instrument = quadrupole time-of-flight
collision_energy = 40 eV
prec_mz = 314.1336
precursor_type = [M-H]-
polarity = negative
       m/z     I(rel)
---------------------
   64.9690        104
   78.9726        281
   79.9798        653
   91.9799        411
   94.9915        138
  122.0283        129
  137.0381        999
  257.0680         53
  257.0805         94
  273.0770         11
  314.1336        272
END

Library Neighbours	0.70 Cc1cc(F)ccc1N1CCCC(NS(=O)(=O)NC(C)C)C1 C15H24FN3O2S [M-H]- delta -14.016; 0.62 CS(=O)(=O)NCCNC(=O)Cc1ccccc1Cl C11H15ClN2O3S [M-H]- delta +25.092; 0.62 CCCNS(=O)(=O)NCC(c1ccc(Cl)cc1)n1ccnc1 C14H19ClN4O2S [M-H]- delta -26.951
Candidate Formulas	C11H20F3N3O4 (+0.9 ppm), C14H22FN3O2S (-2.5 ppm), C14H19F2N3O3 (+4.5 ppm), C19H22ClNO (+6.0 ppm), C14H25N3OS2 (-9.6 ppm); 34 CHNOPSFCl formulas within 10 ppm
Formula	C14H22FN3O2S
Smiles	CCCNS(=O)(=O)NCC1CCN(c2ccc(F)cc2)C1
Name	({[1-(4-fluorophenyl)pyrrolidin-3-yl]methyl}sulfamoyl)(propyl)amine
